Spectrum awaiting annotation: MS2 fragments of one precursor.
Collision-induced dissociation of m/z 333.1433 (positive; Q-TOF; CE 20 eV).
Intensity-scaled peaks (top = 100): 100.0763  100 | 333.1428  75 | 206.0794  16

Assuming [M+H]+, what neutral mass results? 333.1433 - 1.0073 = 332.1360 Da.
62 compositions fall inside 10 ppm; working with C15H19F3N2O3 (+3.8 ppm; RDBE 6).
My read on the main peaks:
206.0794 C9H11F3NO+, loss of C6H9NO2
100.0763 C5H10NO+, loss of C10H10F3NO2
Portions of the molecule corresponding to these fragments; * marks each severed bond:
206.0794 *NCCc1ccccc1OC(F)(F)F
100.0763 *C1NCCOC1C
Match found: C15H19F3N2O3 / CC1OCCNC1C(=O)NCCc1ccccc1OC(F)(F)F
Closely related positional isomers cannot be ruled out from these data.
